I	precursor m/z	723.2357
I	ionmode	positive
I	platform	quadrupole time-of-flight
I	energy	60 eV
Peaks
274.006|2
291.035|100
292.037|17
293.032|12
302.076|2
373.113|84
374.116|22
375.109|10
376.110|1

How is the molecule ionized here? [2M+Na]+. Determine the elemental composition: C16H22N4OS2. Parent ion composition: C32H44N8NaO2S4+.
